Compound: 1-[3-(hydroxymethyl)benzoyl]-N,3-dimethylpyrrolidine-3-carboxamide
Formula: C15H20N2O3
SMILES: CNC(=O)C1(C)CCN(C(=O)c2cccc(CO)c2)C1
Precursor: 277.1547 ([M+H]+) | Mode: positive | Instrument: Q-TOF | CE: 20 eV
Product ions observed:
- Intense [over 30%]: 135.0446 [C8H7O2+]	277.1558 [C15H21N2O3+]
- Moderate [5 to 30%]: 119.0498 [C8H7O+]	125.1081 [C7H13N2+]	202.1235 [C13H16NO+]	218.1185 [C13H16NO2+]	230.1187 [C14H16NO2+]	259.1450 [C15H19N2O2+]
- Faint [up to 5%]: 89.0391 [C7H5+]	124.0763 [C7H10NO+]
Collision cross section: 166.4
